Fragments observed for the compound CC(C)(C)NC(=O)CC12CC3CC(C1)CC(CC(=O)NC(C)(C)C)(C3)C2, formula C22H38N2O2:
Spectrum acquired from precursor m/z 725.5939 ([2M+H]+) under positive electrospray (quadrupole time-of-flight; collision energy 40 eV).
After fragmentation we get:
# tall (over 30%)
363.3009
# medium (5 to 30%)
74.0980,290.2108,307.2380
